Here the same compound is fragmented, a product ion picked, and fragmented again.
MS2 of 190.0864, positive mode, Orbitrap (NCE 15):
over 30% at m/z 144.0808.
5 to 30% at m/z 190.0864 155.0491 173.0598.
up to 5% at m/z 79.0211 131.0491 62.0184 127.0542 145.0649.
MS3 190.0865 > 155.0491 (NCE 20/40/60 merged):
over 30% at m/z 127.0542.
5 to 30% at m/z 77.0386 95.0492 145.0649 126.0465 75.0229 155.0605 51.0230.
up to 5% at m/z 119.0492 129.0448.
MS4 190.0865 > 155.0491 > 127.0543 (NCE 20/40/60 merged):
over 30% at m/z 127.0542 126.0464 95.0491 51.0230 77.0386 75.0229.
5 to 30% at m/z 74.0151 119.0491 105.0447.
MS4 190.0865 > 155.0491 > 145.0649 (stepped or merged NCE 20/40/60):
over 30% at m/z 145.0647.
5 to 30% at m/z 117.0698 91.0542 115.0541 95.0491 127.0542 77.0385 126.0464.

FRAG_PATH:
C11H12NO2+ -(H5NO)-> C11H7O+ -(CO)-> C10H7+
- Selected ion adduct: [M+H]+
- Top-ranked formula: C11H11NO2
- In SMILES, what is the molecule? C#Cc1ccc(CC(N)C(=O)O)cc1
